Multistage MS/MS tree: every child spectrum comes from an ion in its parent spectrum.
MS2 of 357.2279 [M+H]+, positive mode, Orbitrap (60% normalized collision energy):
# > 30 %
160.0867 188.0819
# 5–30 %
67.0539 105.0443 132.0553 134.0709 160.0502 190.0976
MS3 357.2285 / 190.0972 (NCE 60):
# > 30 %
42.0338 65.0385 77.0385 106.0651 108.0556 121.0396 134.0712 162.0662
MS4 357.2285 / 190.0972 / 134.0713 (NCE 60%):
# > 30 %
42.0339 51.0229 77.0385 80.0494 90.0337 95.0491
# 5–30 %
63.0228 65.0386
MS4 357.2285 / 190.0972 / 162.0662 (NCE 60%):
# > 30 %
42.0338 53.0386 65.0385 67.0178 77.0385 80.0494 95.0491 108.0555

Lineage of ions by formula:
C20H29N4O2+, minus C10H17NO gives C10H12N3O+, minus C3H4O gives C7H8N3+
C20H29N4O2+, minus C10H17NO gives C10H12N3O+, minus C2H4 gives C8H8N3O+
formula	C20H28N4O2
smiles	CCn1ncc2cc(C(=O)NC3CCC4(CCOCC4)CC3)c(C)nc21
